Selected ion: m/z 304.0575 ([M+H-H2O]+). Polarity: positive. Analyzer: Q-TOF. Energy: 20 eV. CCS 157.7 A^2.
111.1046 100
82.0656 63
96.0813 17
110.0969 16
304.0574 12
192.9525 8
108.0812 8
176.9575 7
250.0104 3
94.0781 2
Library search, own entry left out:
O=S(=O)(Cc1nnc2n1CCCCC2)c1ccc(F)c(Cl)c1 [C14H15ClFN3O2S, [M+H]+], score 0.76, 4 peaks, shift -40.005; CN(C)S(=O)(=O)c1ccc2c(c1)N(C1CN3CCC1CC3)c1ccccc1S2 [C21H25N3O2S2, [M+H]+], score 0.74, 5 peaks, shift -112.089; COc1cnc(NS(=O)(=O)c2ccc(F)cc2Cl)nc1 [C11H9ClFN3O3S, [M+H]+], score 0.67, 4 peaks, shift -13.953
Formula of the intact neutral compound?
C13H17ClFNO3S
Annotate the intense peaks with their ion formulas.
192.9525 C6H3ClFO2S+, 111.1046 C7H13N+, 110.0969 C7H12N+, 96.0813 C6H10N+, 82.0656 C5H8N+
Notes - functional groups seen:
alcohol, sulfonamide, benzene ring, aryl fluoride, aryl chloride
What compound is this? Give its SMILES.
CC(C)(O)CN(C1CC1)S(=O)(=O)c1cccc(Cl)c1F
